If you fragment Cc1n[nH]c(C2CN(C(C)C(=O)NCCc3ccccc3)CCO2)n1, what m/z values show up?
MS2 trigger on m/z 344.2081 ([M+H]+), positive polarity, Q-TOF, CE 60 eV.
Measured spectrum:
+++ [over 30%] at m/z 195.124 [C9H15N4O+]; 112.076 [C6H10NO+]; 110.072 [C5H8N3+]; 94.065 [C6H8N+]; 84.056 [C3H6N3+].
++ [5 to 30%] at m/z 151.098 [C7H11N4+]; 134.072 [C7H8N3+]; 126.067 [C5H8N3O+]; 124.087 [C6H10N3+]; 122.072 [C6H8N3+]; 105.070 [C8H9+]; 98.061 [C5H8NO+]; 96.056 [C4H6N3+]; 70.065 [C4H8N+]; 68.049 [C4H6N+].
+ [up to 5%] at m/z 136.087 [C7H10N3+].
